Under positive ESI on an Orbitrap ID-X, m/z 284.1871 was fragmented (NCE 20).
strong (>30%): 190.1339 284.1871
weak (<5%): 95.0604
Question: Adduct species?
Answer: [M+H]+
Question: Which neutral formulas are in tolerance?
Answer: C16H21N5 (+0.5 ppm), C8H25N7O2S (+2.8 ppm), C13H22FN5O (-3.6 ppm); 4 CHNOPSFCl formulas within 5 ppm
Question: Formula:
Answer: C16H21N5
Question: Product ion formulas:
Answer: 190.1339 C11H16N3+; 95.0604 C5H7N2+
Question: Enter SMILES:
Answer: Cc1[nH]ncc1CN(C)c1nc(C2CC2)nc2c1CCC2
